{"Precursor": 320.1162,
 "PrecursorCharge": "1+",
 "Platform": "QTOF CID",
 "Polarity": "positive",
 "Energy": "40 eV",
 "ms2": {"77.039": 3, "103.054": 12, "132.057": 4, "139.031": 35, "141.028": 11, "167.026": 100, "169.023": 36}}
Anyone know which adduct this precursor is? [M+H]+. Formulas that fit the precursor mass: C16H18ClN3O2 (+0.5 ppm), C14H17ClF3N3 (+8.2 ppm), C12H22N3O3PS (-9.5 ppm), C19H14FN3O (-9.9 ppm); 55 CHNOPSFCl formulas within 10 ppm. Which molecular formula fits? C16H18ClN3O2. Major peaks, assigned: 167.026 C9H8ClO+, 139.031 C8H8Cl+, 103.054 C8H7+. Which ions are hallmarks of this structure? 77.039 = phenyl. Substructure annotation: alcohol; secondary amine; benzene ring; pyrazole; aryl chloride. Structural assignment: C1(O)CC(NCc2cc(Cl)cc3c2OCC3)C1n1cccn1.
